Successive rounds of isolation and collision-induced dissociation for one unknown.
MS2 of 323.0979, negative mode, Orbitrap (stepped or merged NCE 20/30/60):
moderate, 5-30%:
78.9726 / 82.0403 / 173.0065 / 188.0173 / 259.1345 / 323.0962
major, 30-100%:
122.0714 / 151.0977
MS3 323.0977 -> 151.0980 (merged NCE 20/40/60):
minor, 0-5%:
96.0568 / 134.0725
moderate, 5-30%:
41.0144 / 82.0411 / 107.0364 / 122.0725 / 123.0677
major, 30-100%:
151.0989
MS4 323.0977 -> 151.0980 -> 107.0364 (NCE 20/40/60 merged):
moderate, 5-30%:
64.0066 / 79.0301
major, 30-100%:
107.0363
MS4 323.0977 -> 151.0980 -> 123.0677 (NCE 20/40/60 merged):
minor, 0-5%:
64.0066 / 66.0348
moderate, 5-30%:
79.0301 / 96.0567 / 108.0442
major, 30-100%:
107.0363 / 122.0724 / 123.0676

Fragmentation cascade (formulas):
C14H16FN4O2S- -(C7H5FO2S)-> C7H11N4- -(C3H8)-> C4H3N4-
C14H16FN4O2S- -(C7H5FO2S)-> C7H11N4- -(C2H4)-> C5H7N4-
{"adduct": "[M-H]-", "formula": "C14H17FN4O2S", "smiles": "Cc1nc(C2CCCN2S(=O)(=O)Cc2cccc(F)c2)n[nH]1", "name": "3-{1-[(3-FLUOROPHENYL)METHANESULFONYL]PYRROLIDIN-2-YL}-5-METHYL-4H-1,2,4-TRIAZOLE"}
